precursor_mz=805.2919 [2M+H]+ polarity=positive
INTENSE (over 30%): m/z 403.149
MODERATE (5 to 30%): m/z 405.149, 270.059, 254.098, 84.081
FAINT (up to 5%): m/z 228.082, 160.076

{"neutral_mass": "402.1413", "formula": "C21H23FN2O3S", "diagnostic_ions": "84.081 = tetrahydropyridinium (piperidine type)", "smiles": "O=C(c1ccc(F)c(S(=O)(=O)N2CCCCC2)c1)N1CCCc2ccccc21", "instrument": "Bruker timsTOF Pro 2", "collision_energy": "60 eV", "ccs": "274.4"}
